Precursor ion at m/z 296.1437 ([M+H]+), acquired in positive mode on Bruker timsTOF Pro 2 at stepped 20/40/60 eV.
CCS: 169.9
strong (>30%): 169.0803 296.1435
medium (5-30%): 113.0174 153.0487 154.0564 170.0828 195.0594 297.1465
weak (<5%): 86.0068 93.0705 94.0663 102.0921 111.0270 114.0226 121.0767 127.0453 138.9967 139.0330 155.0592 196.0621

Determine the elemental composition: C14H21N3O2S. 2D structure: CC1OCCC1NC(=O)Nc1nc2c(s1)CCC2(C)C.
